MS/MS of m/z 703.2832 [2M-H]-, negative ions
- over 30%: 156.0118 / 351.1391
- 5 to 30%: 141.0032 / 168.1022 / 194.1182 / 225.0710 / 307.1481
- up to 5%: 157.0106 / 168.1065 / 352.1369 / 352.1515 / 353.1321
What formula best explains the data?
C17H24N2O4S
Annotated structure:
C(CN1C(C(=O)O)CC2CCCCC21)NS(=O)(=O)c1ccccc1
Name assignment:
1-(2-benzenesulfonamidoethyl)-octahydro-1H-indole-2-carboxylic acid
Instrument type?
Bruker timsTOF Pro 2
Energy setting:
60 eV
Collision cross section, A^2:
252.8
